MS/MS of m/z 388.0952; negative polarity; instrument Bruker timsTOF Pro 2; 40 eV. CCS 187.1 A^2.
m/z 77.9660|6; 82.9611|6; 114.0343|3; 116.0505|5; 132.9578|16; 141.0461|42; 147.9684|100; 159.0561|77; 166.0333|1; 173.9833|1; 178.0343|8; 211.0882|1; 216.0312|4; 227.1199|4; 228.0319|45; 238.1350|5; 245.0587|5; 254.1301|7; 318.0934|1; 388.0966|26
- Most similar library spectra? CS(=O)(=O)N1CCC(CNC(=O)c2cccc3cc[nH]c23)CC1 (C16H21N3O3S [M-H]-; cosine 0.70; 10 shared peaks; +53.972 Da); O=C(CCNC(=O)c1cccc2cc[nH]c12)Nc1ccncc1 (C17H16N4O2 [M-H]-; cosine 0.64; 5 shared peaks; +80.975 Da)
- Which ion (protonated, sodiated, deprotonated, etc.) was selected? [M-H]-
- what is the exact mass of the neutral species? 389.1021
- Formulas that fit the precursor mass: C18H16FN3O6 (+0.4 ppm), C16H18F3N3O3S (+1.0 ppm), C13H23Cl2F2N5S (+1.4 ppm), C19H12FN7O2 (-3.0 ppm), C12H21ClFN3O8 (+6.1 ppm); 152 CHNOPSFCl formulas within 10 ppm
- What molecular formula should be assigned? C16H18F3N3O3S
- For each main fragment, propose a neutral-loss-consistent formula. 228.0319 C7H9F3NO2S-; 159.0561 C9H7N2O-; 147.9684 CHF3NO2S-; 141.0461 C9H5N2-; 132.9578 CF3O2S-
- Assigned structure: O=C(NCC1CCN(S(=O)(=O)C(F)(F)F)CC1)c1cccc2cc[nH]c12
